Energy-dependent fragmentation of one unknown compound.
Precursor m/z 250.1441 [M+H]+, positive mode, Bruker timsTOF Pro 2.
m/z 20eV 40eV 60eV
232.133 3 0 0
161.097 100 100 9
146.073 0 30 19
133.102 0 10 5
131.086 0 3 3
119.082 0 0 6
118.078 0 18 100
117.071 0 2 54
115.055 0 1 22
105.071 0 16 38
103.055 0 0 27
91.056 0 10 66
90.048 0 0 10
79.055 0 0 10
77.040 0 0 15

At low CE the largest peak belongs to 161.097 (C11H13O+); by high CE, 118.078 (C9H10+) is largest.
Question: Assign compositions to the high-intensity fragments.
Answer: 161.097 C11H13O+, 146.073 C10H10O+, 118.078 C9H10+, 117.071 C9H9+, 115.055 C9H7+, 77.040 C6H5+
Question: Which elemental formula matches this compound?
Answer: C14H19NO3
Question: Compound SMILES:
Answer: CC(C)(C)c1ccc(C(=O)NCCC(=O)O)cc1
